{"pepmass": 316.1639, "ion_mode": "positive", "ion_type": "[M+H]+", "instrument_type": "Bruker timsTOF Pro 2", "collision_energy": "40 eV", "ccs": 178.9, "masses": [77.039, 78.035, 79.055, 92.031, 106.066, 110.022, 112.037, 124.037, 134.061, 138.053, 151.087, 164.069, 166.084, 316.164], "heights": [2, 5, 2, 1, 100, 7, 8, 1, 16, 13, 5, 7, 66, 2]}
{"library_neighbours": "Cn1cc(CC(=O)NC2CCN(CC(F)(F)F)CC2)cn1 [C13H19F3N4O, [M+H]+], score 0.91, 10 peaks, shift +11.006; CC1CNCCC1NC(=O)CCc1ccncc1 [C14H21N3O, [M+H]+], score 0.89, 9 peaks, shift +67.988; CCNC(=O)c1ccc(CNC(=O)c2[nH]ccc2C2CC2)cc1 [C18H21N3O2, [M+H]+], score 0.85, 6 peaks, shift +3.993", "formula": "C15H20F3N3O", "precursor_ion": "C15H21F3N3O+", "fragments": "166.084 C7H11F3N+, 164.069 C7H9F3N+, 151.087 C8H11N2O+, 138.053 C5H7F3N+, 134.061 C8H8NO+, 112.037 C3H5F3N+, 110.022 C3H3F3N+", "groups": "amide; tertiary amine; pyridine; piperidine; trifluoromethyl", "smiles": "CC(C(=O)NC1CCN(CC(F)(F)F)CC1)c1cccnc1"}
